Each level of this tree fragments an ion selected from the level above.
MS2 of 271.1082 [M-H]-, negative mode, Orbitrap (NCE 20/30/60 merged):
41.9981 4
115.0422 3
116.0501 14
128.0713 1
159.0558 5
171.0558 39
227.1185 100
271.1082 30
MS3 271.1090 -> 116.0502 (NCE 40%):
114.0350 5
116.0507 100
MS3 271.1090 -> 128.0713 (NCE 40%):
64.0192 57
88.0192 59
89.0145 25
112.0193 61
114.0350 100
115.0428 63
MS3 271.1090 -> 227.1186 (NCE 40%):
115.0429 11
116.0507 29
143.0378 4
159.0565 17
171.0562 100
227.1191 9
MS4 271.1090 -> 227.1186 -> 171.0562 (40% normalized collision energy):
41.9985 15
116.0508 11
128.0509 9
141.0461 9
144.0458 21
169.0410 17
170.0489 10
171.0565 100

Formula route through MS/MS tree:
C15H15N2O3- -(C7H9NO3)-> C8H6N-
C15H15N2O3- -(C9H5NO)-> C6H10NO2-
C15H15N2O3- -(CO2)-> C14H15N2O- -(C4H8)-> C10H7N2O-
- Provide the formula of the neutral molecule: C15H16N2O3
- Deduced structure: O=C(O)CC1CCCN1C(=O)c1ccc2cc[nH]c2c1
